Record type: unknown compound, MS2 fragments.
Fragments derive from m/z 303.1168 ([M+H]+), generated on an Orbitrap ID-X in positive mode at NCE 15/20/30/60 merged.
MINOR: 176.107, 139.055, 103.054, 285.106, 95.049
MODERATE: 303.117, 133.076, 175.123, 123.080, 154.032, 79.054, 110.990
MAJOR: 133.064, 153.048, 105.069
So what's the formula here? C16H18N2O2S. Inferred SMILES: Cc1ccc(C(=O)NCCNC(=O)c2cccs2)cc1C. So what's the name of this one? N-(2-{[(3,4-dimethylphenyl)carbonyl]amino}ethyl)thiophene-2-carboxamide.
